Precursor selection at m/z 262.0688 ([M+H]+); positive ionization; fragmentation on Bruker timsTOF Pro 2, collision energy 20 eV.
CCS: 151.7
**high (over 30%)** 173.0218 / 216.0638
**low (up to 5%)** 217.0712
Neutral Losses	CH2O2 (formic acid (or H2O + CO)) to 216.0638
Formula	C11H10F3NO3
Smiles	C(F)(F)c1ccc(F)c(C(=O)NC(C)C(=O)O)c1
